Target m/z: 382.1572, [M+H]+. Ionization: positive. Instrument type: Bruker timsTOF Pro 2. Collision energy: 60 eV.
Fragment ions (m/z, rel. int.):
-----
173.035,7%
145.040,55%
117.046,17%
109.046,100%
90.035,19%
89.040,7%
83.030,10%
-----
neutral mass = 381.1489
precursor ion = C21H21FN3O3+
fragments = 109.046 C7H6F+
diagnostic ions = 109.046 = fluorobenzyl
formula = C21H20FN3O3
rdbe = 13
groups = amide, benzene ring, piperidine, aryl fluoride
smiles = O=C(c1n[nH]c2ccccc2c1=O)N1CCC(OCc2ccc(F)cc2)CC1
